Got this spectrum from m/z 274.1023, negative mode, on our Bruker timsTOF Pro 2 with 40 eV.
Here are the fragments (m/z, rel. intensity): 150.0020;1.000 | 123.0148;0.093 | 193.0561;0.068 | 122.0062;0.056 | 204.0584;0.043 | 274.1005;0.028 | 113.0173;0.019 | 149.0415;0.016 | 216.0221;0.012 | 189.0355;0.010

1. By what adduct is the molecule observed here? [M-H]-
2. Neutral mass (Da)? 275.1092
3. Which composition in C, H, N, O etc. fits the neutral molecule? C14H17N3OS
4. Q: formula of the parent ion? C14H16N3OS-
5. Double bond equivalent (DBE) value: 8
6. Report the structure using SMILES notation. c1cc(Sc2nccn2C)ccc1NC(=O)C(C)C
